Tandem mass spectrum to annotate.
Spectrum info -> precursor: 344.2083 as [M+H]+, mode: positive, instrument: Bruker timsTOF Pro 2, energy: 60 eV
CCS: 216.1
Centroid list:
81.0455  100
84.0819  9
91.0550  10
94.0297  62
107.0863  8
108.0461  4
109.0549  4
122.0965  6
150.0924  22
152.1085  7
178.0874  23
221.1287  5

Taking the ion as [M+H]+, the neutral mass is 344.2083 - 1.0073 = 343.2010 Da.
Accurate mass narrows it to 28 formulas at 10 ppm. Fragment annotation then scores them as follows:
C18H25N5O2 +0.6 ppm, 99%
C15H26FN5O3 -2.8 ppm, 100%
C13H26ClN9 +3.1 ppm, 96%
C16H30N3O3P -4.2 ppm, 99%
C15H29N5O2S -9.2 ppm, 100%
Candidates C18H25N5O2 and C15H26FN5O3 explain the spectrum equally; C18H25N5O2 is correct (+0.6 ppm, RDBE 9).
Diagnostic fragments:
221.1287 C12H17N2O2+, loss of C6H9N3
178.0874 C10H12NO2+, loss of C8H14N4
152.1085 C9H14NO+, loss of C9H12N4O
150.0924 C9H12NO+, loss of C9H14N4O
122.0965 C8H12N+, loss of C10H14N4O2
108.0461 C6H6NO+, loss of C12H20N4O
94.0297 C5H4NO+, loss of C13H22N4O
84.0819 C5H10N+, loss of C13H16N4O2
81.0455 C4H5N2+, loss of C14H21N3O2
Explained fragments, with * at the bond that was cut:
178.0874 *C(=O)c1cc(O)nc(CC(C)C)c1
152.1085 *c1cc(O)nc(CC(C)C)c1
150.0924 *c1cc(O)nc(CC(C)C)c1
108.0461 *Cc1cc(*)cc(O)n1
Best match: C(c1cc(C(=O)N2CCN(Cc3cn[nH]c3)CC2)cc(O)n1)C(C)C [C18H25N5O2]
